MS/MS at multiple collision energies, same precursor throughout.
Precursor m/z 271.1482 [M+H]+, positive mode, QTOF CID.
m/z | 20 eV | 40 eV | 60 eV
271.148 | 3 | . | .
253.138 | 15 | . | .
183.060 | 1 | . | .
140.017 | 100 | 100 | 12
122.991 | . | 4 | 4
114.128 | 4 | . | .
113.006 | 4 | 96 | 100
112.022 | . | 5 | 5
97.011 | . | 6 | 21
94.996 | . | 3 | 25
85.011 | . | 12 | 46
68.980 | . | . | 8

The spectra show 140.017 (C6H6NOS+) as the strongest signal at low energy, with 113.006 (C5H5OS+) taking its place at high energy.
1. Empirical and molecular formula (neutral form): C13H22N2O2S
2. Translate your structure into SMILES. CC(C)C(NCc1cc(C(N)=O)cs1)C(C)(C)O
